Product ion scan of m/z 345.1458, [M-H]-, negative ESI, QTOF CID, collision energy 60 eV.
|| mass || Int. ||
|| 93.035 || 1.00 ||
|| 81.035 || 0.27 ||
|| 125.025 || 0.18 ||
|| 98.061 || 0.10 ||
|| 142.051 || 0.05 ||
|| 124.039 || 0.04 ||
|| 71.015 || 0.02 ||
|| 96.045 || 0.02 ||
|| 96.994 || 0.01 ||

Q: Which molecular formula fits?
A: C18H22N2O5
Q: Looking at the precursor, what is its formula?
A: C18H21N2O5-
Q: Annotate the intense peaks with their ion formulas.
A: 125.025 C6H5O3-; 93.035 C6H5O-; 81.035 C5H5O-
Q: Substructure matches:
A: carboxylic acid; amide; lactam; benzene ring
Q: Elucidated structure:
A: O=C(O)C1CCC1C(=O)NC1CC(=O)N(CCOc2ccccc2)C1
Q: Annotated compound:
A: 2-{[5-oxo-1-(2-phenoxyethyl)pyrrolidin-3-yl]carbamoyl}cyclobutane-1-carboxylic acid
